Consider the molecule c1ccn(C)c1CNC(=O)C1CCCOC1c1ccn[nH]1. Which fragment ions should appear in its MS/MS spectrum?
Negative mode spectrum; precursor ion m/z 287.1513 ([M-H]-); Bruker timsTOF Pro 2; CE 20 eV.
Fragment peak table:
121.076 (29), 133.076 (19), 151.088 (100), 152.039 (5), 187.098 (5), 258.152 (6), 287.148 (26)
CCS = 178.1
